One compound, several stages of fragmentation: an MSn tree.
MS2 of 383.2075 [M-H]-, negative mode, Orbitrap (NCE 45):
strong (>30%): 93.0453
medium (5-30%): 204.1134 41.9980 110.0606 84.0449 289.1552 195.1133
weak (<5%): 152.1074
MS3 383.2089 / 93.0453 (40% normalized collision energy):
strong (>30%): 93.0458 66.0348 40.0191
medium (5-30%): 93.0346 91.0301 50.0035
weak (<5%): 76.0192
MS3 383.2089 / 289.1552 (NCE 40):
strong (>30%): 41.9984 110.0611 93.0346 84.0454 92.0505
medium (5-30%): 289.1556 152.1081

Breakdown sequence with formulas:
C21H27N4O3-, minus C16H22N2O3 gives C5H5N2-
C21H27N4O3-, minus C5H6N2 gives C16H21N2O3-
FORMULA	C21H28N4O3
SMILES	O=C(Nc1ccccn1)C1CCN(C(=O)C2CCN(C(=O)C3CC3)CC2)CC1
